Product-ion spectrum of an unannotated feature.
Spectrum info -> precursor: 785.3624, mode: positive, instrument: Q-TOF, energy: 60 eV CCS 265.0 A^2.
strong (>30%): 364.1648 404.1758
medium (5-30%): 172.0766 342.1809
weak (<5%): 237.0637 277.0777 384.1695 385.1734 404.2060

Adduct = [2M+Na]+
Formula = C19H25F2N3O3
Smiles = O=C(NC1CCN(c2ccccc2OC(F)F)C1)N1CC2(CCCOC2)C1
Name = N-{1-[2-(difluoromethoxy)phenyl]pyrrolidin-3-yl}-6-oxa-2-azaspiro[3.5]nonane-2-carboxamide
